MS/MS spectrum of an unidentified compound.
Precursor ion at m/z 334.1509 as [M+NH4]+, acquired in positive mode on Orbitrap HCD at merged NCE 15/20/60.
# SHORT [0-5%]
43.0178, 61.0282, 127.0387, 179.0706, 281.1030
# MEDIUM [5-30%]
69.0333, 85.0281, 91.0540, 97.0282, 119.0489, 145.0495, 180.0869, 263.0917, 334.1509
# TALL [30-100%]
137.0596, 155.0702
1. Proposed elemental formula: C14H20O8
2. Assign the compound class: Organooxygen compounds / Carbohydrates and carbohydrate conjugates
3. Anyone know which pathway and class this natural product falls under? Shikimates and Phenylpropanoids / Phenylethanoids (C6-C2)
4. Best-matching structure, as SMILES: OCCc1ccc(OC2OC(CO)C(O)C(O)C2O)c(O)c1
5. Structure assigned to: 2-Hydroxy-4-(2-hydroxyethyl)phenyl-beta-D-glucopyranoside
6. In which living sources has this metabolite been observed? Olea europaea
